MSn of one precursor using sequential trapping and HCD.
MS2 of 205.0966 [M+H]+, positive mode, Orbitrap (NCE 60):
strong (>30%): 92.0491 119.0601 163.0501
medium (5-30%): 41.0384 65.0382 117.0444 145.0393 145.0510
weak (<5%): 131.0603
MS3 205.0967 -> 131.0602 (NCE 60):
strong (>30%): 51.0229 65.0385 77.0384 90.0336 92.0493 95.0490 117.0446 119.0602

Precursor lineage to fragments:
C11H13N2O2+ -(C3H6O2)-> C8H7N2+
Question: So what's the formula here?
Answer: C11H12N2O2
Question: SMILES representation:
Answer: CC(C)n1cnc2cc(C(=O)O)ccc21
